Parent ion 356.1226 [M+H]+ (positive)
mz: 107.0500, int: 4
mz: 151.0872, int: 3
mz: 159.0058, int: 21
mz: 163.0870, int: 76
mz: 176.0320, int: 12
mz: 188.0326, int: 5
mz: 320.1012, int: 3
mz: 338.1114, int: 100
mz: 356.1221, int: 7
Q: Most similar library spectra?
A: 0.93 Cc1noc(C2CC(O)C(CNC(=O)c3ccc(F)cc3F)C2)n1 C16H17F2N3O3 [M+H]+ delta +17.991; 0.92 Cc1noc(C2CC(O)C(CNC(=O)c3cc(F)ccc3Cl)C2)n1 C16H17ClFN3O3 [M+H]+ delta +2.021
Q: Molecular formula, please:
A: C16H16F3N3O3
Q: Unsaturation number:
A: 9
Q: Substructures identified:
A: amide; alcohol; benzene ring; aryl fluoride
Q: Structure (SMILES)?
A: C(NC(=O)c1ccc(F)c(F)c1F)C1CC(c2nc(C)no2)CC1O
Q: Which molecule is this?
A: 2,3,4-trifluoro-N-{[(1R,2R,4S)-2-hydroxy-4-(3-methyl-1,2,4-oxadiazol-5-yl)cyclopentyl]methyl}benzamide
Q: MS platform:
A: Bruker timsTOF Pro 2
Q: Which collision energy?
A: 20 eV
Q: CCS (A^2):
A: 177.5
